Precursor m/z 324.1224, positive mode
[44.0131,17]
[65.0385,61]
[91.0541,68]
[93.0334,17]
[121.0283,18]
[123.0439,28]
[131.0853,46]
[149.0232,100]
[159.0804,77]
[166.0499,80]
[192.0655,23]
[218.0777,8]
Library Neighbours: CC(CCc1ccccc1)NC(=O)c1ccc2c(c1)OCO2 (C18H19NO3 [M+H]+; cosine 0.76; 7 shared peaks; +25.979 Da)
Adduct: [M+H]+
Formula: C19H17NO4
Rdbe: 12
Smiles: CC(Cc1cc2ccccc2o1)NC(=O)c1ccc2c(c1)OCO2
Instrument: Orbitrap ID-X, MSn scans merged into one pseudo-MS2
Collision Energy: stepped or merged NCE 20/30/40/60
